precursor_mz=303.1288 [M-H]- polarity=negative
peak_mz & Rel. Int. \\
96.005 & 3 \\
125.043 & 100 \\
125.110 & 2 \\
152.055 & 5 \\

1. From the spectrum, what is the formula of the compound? C15H20N4OS
2. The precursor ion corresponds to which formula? C15H19N4OS-
3. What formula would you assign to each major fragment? 152.055 C8H10NS-, 96.005 C5H4S-
4. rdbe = 8
5. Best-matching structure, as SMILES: Cc1nn(C)c(NC(=O)c2scnc2C2CCCC2)c1C
6. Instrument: Bruker timsTOF Pro 2
7. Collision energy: 40 eV
8. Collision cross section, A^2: 177.9
